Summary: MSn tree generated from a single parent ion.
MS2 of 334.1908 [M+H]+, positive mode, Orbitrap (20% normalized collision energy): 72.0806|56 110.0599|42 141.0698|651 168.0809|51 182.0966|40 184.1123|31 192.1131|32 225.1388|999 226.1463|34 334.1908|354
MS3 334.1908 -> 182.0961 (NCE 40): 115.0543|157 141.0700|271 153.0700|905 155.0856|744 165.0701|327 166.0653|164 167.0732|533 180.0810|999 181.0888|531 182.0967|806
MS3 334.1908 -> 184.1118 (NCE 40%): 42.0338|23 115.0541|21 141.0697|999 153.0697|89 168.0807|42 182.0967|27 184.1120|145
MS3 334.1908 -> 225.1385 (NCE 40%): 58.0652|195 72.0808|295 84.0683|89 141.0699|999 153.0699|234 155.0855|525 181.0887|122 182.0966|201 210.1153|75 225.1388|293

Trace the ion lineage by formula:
C21H24N3O+ -(C8H12N2O)-> C13H12N+
C21H24N3O+ -(C8H10N2O)-> C13H14N+
C21H24N3O+ -(C6H7NO)-> C15H17N2+
FORMULA	C21H23N3O
SMILES	CC(=NN1CCN(Cc2cccc3ccccc23)CC1)c1ccco1
